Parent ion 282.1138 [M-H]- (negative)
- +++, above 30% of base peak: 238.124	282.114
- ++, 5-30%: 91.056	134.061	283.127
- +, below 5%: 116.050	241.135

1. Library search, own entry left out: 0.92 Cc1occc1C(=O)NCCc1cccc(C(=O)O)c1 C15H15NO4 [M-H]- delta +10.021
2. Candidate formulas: C17H17NO3 (+0.8 ppm), C15H19F2NS (+1.6 ppm), C8H22N5O2PS (-7.4 ppm); 25 CHNOPSFCl formulas within 10 ppm
3. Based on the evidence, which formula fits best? C17H17NO3
4. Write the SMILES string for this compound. Cc1ccccc1C(=O)NCCc1cccc(C(=O)O)c1
5. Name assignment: 3-{2-[(2-methylphenyl)formamido]ethyl}benzoic acid
6. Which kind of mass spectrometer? Bruker timsTOF Pro 2
7. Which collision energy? 20 eV
8. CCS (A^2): 171.6
